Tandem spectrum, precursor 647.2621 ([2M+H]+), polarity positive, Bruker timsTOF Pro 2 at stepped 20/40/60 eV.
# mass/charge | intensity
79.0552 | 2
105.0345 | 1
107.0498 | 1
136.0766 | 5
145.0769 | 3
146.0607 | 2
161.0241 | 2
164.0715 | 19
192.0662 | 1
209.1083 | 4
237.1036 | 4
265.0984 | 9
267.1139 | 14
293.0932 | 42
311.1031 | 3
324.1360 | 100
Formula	C18H17N3O3
Precursor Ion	C36H35N6O6+
Groups	amide; benzene ring
Smiles	CNC(=O)c1cccc(OCc2nc(-c3cccc(C)c3)no2)c1
